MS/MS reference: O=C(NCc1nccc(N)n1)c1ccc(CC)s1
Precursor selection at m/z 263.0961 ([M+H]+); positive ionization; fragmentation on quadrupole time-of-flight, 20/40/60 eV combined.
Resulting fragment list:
77.0395	34
96.0035	142	C5H4S+
111.0271	38	C6H7S+
123.9985	117
139.0222	999	C7H7OS+
151.0623	39	C6H7N4O+
245.0862	158	C12H13N4S+
263.0966	196	C12H15N4OS+
